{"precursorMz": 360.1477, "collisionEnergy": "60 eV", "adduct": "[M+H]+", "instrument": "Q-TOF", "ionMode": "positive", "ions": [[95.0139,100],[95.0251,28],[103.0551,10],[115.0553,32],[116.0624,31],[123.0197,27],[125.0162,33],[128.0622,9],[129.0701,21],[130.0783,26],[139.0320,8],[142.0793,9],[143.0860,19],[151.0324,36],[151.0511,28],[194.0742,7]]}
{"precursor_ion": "C19H23ClN3O2+", "formula": "C19H22ClN3O2", "smiles": "CCn1nc(C(=O)N2CCC(C)(c3cccc(Cl)c3)CC2)ccc1=O"}
